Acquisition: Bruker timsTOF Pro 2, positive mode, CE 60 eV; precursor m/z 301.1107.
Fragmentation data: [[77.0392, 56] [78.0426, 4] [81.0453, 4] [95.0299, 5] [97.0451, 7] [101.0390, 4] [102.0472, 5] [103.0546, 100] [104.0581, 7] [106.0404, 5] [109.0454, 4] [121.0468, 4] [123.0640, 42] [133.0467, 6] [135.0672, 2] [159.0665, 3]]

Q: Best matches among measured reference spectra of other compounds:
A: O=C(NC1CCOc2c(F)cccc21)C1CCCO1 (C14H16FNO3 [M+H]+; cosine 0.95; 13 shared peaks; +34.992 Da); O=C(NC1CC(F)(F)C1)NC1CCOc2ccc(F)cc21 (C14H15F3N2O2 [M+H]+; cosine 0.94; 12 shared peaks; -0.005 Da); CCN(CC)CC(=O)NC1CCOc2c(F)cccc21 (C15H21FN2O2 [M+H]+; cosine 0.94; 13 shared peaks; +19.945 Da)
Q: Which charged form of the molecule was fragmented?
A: [M+H]+
Q: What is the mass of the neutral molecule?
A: 300.1023
Q: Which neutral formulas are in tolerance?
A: C15H13FN4O2 (+3.9 ppm), C15H21FOS2 (+5.5 ppm), C10H14ClFN8 (+6.7 ppm), C12H17FN4O2S (-7.3 ppm); 44 CHNOPSFCl formulas within 10 ppm
Q: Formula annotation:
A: C15H13FN4O2
Q: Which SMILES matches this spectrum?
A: Cc1n[nH]c(NC(=O)C2COc3ccc(F)cc3C2)c1C#N
